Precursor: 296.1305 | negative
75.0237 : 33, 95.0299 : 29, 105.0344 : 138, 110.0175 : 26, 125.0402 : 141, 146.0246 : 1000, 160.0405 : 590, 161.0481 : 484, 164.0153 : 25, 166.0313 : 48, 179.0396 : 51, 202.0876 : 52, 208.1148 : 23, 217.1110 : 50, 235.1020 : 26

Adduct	[M-H]-
Candidate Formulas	C15H20FNO4 (+0.5 ppm), C11H25ClN3O2P (+1.6 ppm), C9H21FN5O3P (+3.9 ppm); 25 CHNOPSFCl formulas within 10 ppm
Formula	C15H20FNO4
Smiles	COc1ccc(C(=O)N(CC(=O)O)CC(C)(C)C)c(F)c1
Instrument	Bruker timsTOF Pro 2
Collision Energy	40 eV
Ccs	242.5
